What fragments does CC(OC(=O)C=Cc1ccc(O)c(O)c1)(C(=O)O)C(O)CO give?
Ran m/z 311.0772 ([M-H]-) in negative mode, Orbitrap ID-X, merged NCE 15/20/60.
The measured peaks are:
+++ [over 30%] | 149.045 [C5H9O5-]
++ [5 to 30%] | 311.076 [C14H15O8-], 179.035 [C9H7O4-], 135.045 [C8H7O2-], 134.037 [C8H6O2-], 89.024 [C3H5O3-], 73.029 [C3H5O2-], 71.014 [C3H3O2-]
+ [up to 5%] | 133.029 [C8H5O2-], 103.040 [C4H7O3-], 44.998 [CHO2-]
